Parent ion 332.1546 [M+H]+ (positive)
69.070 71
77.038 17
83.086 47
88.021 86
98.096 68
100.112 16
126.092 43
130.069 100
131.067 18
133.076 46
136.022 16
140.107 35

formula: C16H21N5OS
fragments: 130.069 C6H12NS+; 98.096 C6H12N+; 88.021 C3H6NS+; 83.086 C6H11+; 69.070 C5H9+
diagnostic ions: 77.038 = phenyl
groups: amide; thioether; benzene ring; piperidine
smiles: Cc1cccc(-n2nnnc2SCC(=O)N2CCC(C)CC2)c1
name: 2-{[1-(3-methylphenyl)-1H-1,2,3,4-tetrazol-5-yl]sulfanyl}-1-(4-methylpiperidin-1-yl)ethan-1-one
instrument: Bruker timsTOF Pro 2
collision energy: 60 eV
ccs: 181.7
